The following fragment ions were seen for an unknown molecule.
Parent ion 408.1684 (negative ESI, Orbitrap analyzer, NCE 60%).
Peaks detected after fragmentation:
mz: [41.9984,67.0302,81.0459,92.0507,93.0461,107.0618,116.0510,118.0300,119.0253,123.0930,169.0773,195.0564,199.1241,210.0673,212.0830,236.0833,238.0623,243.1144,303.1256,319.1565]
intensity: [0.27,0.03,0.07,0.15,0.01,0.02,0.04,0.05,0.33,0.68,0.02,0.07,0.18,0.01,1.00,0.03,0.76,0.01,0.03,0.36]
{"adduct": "[M+HCOO]-", "formula": "C20H21N5O2", "smiles": "CC(C)(C)c1cc(C(=O)Nc2cccc(C(=O)Nc3ccncc3)c2)n[nH]1"}
